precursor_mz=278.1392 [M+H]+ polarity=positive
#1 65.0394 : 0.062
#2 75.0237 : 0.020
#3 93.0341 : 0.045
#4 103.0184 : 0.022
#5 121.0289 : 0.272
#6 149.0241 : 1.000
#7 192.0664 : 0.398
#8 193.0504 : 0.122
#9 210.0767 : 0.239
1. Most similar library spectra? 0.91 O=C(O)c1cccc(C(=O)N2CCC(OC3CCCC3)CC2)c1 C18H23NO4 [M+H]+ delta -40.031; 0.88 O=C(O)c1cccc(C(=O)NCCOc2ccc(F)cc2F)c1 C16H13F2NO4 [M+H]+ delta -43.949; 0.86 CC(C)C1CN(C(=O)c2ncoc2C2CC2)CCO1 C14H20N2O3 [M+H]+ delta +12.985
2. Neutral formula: C15H19NO4
3. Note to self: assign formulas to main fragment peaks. 192.0664 C10H10NO3+; 149.0241 C8H5O3+; 121.0289 C7H5O2+
4. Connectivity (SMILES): O=C(O)c1ccc(C(=O)NCCOC2CCCC2)cc1
5. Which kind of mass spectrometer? Bruker timsTOF Pro 2
6. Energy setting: stepped 20/40/60 eV
7. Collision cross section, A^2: 168.8
